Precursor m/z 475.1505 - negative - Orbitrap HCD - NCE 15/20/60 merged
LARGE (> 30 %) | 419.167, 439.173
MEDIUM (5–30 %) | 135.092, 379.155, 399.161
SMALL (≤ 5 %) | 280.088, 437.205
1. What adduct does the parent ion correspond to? [M+Cl]-
2. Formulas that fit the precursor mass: C17H29FN2O10 (+1.1 ppm), C24H23F3N4O (-2.9 ppm), C16H24F4N6O4 (+3.6 ppm); 92 CHNOPSFCl formulas within 5 ppm
3. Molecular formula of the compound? C24H23F3N4O
4. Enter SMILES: CC(C)c1ccc(NC(=O)c2c(-c3cc(F)ccc3F)ccnc2N2CCC(F)C2)cn1
5. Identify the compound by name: Nav1.1 activator 1
